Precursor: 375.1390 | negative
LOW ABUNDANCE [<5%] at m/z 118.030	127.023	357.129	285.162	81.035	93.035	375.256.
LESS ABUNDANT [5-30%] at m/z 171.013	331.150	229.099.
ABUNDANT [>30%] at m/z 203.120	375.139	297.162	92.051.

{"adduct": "[M-H]-", "neutral_mass": "376.1457", "formula": "C19H24N2O4S", "smiles": "O=C(CC1(C(=O)O)CCSC1)Nc1ccc(C(=O)NC2CCCC2)cc1", "instrument": "Bruker timsTOF Pro 2", "collision_energy": "20/40/60 eV combined", "ccs": "202.6"}
